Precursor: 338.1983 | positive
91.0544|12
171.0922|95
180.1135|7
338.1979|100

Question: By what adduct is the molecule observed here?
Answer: [M+H]+
Question: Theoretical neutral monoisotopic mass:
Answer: 337.1903
Question: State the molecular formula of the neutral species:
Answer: C19H23N5O
Question: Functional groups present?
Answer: tertiary amine; benzene ring; morpholine; imidazole; pyrazole
Question: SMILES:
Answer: c1ccc(Cn2ccnc2CN2CCOC(Cn3cccn3)C2)cc1
Question: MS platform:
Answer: Bruker timsTOF Pro 2
Question: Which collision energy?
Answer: 20 eV
Question: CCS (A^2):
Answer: 178.4
